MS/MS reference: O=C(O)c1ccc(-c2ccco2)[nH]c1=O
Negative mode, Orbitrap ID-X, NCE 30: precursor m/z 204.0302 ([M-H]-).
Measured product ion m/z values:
132.045(100.0)
160.040(76.4)
131.037(14.6)
204.029(6.2)
104.050(5.3)
158.024(3.9)
